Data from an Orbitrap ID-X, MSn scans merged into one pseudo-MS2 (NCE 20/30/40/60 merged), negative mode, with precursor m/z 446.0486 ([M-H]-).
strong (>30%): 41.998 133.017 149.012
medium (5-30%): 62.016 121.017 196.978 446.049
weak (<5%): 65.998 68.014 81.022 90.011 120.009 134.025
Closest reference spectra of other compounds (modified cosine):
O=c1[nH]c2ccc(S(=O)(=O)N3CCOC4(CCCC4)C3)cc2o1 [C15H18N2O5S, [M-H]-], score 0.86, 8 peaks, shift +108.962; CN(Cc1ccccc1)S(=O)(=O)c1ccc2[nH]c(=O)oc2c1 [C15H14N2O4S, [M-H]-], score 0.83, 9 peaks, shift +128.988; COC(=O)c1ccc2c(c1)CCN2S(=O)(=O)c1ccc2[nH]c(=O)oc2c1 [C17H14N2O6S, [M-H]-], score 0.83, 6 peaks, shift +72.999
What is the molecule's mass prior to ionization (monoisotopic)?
447.0559
What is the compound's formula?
C19H17N3O6S2
Sum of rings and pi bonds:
13
Which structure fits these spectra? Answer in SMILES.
COc1ccc(CN(c2nccs2)S(=O)(=O)c2ccc3[nH]c(=O)oc3c2)c(OC)c1
